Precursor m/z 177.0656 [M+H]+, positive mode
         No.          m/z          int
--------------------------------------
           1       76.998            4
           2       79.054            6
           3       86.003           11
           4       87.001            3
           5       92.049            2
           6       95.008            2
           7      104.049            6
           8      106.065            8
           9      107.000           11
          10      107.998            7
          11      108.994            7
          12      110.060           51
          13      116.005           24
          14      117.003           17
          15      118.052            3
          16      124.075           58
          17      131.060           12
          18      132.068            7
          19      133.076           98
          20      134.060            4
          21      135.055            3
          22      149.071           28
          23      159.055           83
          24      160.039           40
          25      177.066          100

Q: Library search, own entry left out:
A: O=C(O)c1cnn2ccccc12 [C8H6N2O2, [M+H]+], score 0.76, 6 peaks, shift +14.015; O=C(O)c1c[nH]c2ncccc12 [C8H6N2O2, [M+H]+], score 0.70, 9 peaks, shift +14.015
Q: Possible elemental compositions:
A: C9H8N2O2 (-1.4 ppm), C4H9ClN6 (+3.4 ppm)
Q: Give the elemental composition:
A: C9H8N2O2
Q: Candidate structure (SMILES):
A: Cc1ccn2ncc(C(=O)O)c2c1
Q: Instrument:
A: Orbitrap ID-X
Q: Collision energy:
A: NCE 30%
